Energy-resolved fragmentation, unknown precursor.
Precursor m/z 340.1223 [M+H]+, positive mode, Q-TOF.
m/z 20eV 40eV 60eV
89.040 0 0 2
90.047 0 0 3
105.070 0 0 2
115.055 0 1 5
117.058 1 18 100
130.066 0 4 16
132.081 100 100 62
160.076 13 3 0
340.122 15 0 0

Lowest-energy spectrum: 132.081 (C9H10N+) on top. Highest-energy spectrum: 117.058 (C8H7N+) on top.
Fragment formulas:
160.076 C10H10NO+; 132.081 C9H10N+; 130.066 C9H8N+; 117.058 C8H7N+
Identify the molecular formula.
C19H18ClN3O
Identify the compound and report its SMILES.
CCN(C(=O)C1CCCc2cccnc21)c1ccc(C#N)c(Cl)c1
Exam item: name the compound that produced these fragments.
N-(3-chloro-4-cyanophenyl)-N-ethyl-5,6,7,8-tetrahydroquinoline-8-carboxamide
